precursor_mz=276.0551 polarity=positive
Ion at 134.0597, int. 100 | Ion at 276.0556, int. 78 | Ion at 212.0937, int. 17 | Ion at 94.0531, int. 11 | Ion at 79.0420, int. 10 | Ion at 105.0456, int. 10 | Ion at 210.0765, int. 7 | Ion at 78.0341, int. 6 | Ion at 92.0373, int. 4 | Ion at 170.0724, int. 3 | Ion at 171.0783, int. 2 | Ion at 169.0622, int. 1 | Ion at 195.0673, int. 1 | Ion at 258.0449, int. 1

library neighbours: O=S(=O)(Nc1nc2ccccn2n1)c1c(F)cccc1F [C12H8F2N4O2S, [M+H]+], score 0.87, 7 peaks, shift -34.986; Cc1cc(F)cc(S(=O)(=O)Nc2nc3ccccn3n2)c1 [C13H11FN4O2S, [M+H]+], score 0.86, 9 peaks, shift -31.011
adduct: [M+H]+
formula: C11H9N5O2S
fragments: 79.0420 C5H5N+; 78.0341 C5H4N+
smiles: O=S(=O)(Nc1nc2ccccn2n1)c1cccnc1
instrument: Bruker timsTOF Pro 2
collision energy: 20/40/60 eV combined
ccs: 158.0
